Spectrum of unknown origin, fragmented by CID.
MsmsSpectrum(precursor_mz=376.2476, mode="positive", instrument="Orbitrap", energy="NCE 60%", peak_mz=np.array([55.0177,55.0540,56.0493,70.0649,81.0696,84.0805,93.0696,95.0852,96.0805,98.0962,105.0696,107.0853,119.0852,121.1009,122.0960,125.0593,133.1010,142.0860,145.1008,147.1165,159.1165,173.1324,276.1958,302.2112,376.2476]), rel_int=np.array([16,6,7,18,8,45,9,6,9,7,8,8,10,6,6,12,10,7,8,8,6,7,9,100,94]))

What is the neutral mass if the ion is [M+H]+? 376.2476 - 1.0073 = 375.2403 Da.
Tolerance 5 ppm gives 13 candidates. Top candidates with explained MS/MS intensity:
C17H34ClN5O2 +0.6 ppm, 80%
C16H34N5O3P +1.1 ppm, 94%
C22H33NO4 -1.7 ppm, 100%
C15H30FN7O3 +2.4 ppm, 94%
C15H33N7O2S -3.5 ppm, 94%
Taking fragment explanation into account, C22H33NO4 ranks highest (-1.7 ppm; RDBE 7).
Interpretation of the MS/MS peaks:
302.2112 C19H28NO2+, loss of C3H6O2 (methyl acetate or propionic acid)
276.1958 C17H26NO2+, loss of C5H8O2
133.1010 C10H13+, loss of C12H21NO4
125.0593 C7H9O2+, loss of C15H25NO2
119.0852 C9H11+, loss of C13H23NO4
96.0805 C6H10N+, loss of C16H24O4
84.0805 C5H10N+, loss of C17H24O4
70.0649 C4H8N+, loss of C18H26O4; pyrrolinium (proline/pyrrolidine immonium)
55.0177 C3H3O+, loss of C19H31NO3
Suggested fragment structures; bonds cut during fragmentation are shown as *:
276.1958 *C1CC2C3C(C)C(=O)OC3C(CC)C3CCCCN1C32
125.0593 *CC(*)C1CC(C)C(=O)O1
Natural-product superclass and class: Alkaloids; Ornithine alkaloids; Stemona alkaloids
Compound: CCC1C2CCCCN3C(C4CC(C)C(=O)O4)CC(C4C(C)C(=O)OC14)C23; Formula: C22H33NO4
